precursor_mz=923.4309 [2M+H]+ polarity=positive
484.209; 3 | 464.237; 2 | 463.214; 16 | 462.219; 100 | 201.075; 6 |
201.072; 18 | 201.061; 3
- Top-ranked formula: C27H28FN3O3
- Ion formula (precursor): C54H57F2N6O6+
- Rings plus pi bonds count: 15
- Groups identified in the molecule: amide, urea, benzene ring, piperidine, aryl fluoride
- Structure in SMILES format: O=C(NCc1ccccc1)C1CCN(C(=O)NCc2ccccc2Oc2ccc(F)cc2)CC1
- MS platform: Bruker timsTOF Pro 2
- Which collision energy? 20/40/60 eV combined
- CCS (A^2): 291.1
